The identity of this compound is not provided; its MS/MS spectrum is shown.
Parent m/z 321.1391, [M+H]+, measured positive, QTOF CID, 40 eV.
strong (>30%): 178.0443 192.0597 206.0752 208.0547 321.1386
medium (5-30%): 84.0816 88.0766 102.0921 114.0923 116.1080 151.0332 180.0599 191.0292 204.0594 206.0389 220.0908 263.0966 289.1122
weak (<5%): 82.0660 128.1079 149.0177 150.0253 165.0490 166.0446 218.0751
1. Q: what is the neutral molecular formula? C15H20N4O2S
2. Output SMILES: COCCN1CCCN(c2ncnc3c(C)csc23)CC1=O
